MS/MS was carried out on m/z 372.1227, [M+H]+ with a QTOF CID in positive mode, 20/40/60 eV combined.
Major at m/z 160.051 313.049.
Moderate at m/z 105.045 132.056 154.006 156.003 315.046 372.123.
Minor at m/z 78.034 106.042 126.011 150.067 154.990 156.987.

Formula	C18H18ClN5O2
Smiles	CCCNC(=O)c1ccc(NC(=O)c2cnc3n[nH]c(C)c3c2)cc1Cl
